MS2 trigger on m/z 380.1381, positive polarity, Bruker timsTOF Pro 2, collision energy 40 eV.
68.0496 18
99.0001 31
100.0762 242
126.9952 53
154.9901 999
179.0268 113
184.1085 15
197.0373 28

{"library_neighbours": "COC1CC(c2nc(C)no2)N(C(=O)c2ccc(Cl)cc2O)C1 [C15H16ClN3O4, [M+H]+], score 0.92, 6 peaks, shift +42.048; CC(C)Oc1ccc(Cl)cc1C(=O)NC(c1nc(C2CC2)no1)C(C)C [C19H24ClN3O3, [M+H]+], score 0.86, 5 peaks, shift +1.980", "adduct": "[M+H]+", "formula": "C18H22ClN3O4", "fragments": "179.0268 C10H8ClO+, 154.9901 C7H4ClO2+, 126.9952 C6H4ClO+, 100.0762 C5H10NO+, 99.0001 C5H4Cl+", "smiles": "COC1CC(c2nc(C)no2)N(C(=O)c2cc(Cl)ccc2OC(C)C)C1"}
